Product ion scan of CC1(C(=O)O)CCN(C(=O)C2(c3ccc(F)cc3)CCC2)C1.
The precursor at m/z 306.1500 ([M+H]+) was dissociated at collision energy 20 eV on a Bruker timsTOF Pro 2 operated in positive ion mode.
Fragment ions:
	84.0822  27
	112.0769  35
	121.0456  56
	130.0868  73
	135.0611  37
	149.0768  999
	260.1451  23
	278.1191  25
	306.1508  630
Collision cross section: 168.4
